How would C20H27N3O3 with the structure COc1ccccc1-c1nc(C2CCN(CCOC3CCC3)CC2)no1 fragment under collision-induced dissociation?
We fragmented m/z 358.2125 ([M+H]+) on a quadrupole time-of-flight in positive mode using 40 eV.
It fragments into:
77.039	37	C6H5+
108.076	28
135.045	999
180.139	52	C11H18NO+
286.156	121	C16H20N3O2+
304.167	22	C16H22N3O3+
358.214	63	C20H28N3O3+
